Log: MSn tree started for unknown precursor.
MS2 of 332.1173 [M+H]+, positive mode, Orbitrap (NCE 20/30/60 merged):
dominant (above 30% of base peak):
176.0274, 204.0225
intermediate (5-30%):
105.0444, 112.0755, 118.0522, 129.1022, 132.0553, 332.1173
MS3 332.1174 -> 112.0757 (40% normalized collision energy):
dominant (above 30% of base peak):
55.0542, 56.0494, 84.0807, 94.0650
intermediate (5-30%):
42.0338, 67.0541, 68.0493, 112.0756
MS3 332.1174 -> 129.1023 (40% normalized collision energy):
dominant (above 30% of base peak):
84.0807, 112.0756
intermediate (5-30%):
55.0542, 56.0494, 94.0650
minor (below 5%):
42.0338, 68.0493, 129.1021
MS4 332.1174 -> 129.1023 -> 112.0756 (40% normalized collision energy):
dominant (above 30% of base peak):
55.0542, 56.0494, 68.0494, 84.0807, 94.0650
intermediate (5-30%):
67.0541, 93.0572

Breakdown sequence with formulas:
C15H18N5O2S+ -(C9H8N4OS)-> C6H10NO+
C15H18N5O2S+ -(C9H5N3OS)-> C6H13N2O+ -(H3N)-> C6H10NO+
Q: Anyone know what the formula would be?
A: C15H17N5O2S
Q: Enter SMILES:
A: NC(=O)C1CCN(C(=O)c2snc(-c3ccccn3)c2N)CC1
Q: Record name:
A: 1-[4-AMINO-3-(PYRIDIN-2-YL)-1,2-THIAZOLE-5-CARBONYL]PIPERIDINE-4-CARBOXAMIDE
